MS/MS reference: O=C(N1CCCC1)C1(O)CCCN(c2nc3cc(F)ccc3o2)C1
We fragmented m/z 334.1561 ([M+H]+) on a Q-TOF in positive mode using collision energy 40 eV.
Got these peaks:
- S 30-100%: 235.089 [C12H12FN2O2+]
- M 5-30%: 98.061 [C5H8NO+],165.047 [C8H6FN2O+],207.057 [C10H8FN2O2+]
- W 0-5%: 72.082 [C4H10N+],179.063 [C9H8FN2O+],245.073 [C13H10FN2O2+]
